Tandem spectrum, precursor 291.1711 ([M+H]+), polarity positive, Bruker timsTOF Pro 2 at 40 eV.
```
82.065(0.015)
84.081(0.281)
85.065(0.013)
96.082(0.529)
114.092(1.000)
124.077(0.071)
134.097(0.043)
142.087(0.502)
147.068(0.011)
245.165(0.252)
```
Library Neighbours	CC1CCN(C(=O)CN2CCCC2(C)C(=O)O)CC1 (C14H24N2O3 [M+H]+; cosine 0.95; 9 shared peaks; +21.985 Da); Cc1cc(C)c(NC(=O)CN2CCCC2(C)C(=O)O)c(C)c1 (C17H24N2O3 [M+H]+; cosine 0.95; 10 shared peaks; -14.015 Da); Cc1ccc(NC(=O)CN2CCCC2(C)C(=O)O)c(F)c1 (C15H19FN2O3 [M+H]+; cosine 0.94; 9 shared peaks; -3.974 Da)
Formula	C16H22N2O3
Groups	carboxylic acid; amide; tertiary amine; benzene ring; pyrrolidine
Smiles	Cc1cc(C)cc(NC(=O)CN2CCCC2(C)C(=O)O)c1
